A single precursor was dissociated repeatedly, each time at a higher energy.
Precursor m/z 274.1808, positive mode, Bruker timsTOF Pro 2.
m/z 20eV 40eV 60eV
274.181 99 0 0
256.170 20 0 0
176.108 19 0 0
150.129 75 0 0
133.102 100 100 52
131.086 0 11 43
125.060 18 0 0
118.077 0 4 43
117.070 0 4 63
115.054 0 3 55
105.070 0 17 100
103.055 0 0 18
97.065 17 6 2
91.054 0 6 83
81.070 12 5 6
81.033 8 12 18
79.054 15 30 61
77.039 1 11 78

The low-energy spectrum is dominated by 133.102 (C10H13+), the high-energy spectrum by 105.070 (C8H9+).
adduct	[M+H]+
fragments	256.170 C17H22NO+, 176.108 C11H14NO+, 150.129 C10H16N+, 133.102 C10H13+, 131.086 C10H11+, 125.060 C7H9O2+, 118.077 C9H10+, 117.070 C9H9+
formula	C17H23NO2
smiles	Cc1cc(C)cc(CCNC(=O)C2CC3CCC2O3)c1
